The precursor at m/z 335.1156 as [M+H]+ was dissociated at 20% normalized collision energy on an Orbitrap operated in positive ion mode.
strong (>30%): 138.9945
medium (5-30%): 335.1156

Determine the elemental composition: C17H19ClN2O3
Can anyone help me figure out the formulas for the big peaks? 138.9945 C7H4ClO+
Structure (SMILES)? CC12CCC(C(=O)N(NC(=O)c3ccccc3Cl)C1=O)C2(C)C
